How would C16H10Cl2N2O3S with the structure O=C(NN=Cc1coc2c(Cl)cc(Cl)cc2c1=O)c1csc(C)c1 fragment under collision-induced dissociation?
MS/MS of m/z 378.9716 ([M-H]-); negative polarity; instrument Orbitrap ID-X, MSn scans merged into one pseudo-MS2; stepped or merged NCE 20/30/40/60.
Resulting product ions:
378.9725=5%; 350.9758=11% (C15H9Cl2N2O2S-); 254.9724=11% (C10H5Cl2N2O2-); 237.9460=3% (C10H2Cl2NO2-); 226.9774=25% (C9H5Cl2N2O-); 191.0277=100%; 164.0167=3%; 141.0009=7%; 122.0065=8% (C6H4NS-); 97.0113=17% (C5H5S-); 67.0298=12%; 65.9982=12%
